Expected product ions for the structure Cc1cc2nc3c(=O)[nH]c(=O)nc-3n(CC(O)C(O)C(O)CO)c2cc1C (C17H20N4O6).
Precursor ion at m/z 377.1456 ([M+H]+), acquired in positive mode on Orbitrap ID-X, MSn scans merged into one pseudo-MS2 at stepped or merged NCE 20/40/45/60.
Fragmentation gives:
43.0179 / 0.07 C2H3O+
57.0335 / 0.09 C3H5O+
69.0334 / 0.12 C4H5O+
77.0385 / 0.06 C6H5+
91.0541 / 0.12
95.0491 / 0.06
103.0541 / 0.13
116.0494 / 0.08
118.0650 / 0.10
130.0650 / 0.09
145.0759 / 0.22
157.0633 / 0.05
170.0712 / 0.16
172.0869 / 0.54
173.0709 / 0.06
198.0661 / 0.14
200.0818 / 0.06
216.0767 / 0.33
243.0875 / 1.00 C12H11N4O2+
377.1452 / 0.38 C17H21N4O6+
